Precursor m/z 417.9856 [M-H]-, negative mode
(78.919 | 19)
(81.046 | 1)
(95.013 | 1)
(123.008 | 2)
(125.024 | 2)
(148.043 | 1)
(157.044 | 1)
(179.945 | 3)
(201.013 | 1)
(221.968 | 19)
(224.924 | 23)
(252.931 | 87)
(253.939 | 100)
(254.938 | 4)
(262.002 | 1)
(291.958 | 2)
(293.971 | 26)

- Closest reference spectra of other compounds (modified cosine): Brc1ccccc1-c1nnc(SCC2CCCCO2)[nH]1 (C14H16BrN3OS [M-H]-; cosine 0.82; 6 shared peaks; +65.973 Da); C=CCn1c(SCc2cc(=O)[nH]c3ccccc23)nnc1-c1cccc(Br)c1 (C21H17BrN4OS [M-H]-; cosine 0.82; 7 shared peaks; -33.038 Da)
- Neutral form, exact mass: 418.9939
- Which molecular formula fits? C17H14BrN3O3S
- Can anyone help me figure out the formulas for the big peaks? 293.971 C11H9BrN3S-, 253.939 C8H5BrN3S-, 221.968 C8H5BrN3-, 78.919 Br-
- Characteristic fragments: 78.919 = bromide
- What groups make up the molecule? thioether, benzene ring, aryl bromide
- Which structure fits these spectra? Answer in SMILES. C=CCn1c(SCc2cc(=O)c(O)co2)nnc1-c1ccc(Br)cc1
- Instrument: Bruker timsTOF Pro 2
- Energy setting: 40 eV
- Collision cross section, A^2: 188.8
